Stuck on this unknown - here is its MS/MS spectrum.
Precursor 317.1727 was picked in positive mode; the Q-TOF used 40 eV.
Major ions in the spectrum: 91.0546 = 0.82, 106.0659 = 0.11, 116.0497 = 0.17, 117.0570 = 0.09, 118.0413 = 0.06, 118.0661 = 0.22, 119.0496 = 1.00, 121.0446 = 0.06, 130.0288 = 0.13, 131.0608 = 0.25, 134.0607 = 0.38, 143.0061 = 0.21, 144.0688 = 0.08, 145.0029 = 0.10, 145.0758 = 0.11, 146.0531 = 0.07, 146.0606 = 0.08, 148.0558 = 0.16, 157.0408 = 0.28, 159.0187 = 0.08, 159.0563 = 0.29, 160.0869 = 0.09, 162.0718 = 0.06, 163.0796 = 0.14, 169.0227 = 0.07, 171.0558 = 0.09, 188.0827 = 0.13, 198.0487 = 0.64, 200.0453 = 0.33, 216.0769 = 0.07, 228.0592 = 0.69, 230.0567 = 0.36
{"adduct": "[M+H]+", "formula": "C15H20N6O2", "smiles": "CCC(C)NC(=O)c1cccc(CNC(=O)Cn2cnnn2)c1", "name": "N-(butan-2-yl)-3-{[2-(1H-1,2,3,4-tetrazol-1-yl)acetamido]methyl}benzamide"}
